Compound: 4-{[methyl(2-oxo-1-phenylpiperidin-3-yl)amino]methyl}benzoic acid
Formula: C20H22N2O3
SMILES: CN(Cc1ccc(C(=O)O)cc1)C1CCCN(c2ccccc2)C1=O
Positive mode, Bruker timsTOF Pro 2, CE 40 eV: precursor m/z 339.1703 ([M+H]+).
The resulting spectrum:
# 质荷比	相对强度
135.045	100
146.097	52
218.118	45
107.050	30
280.134	8
84.082	6
144.082	4
175.124	3
Ion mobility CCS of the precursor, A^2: 185.6
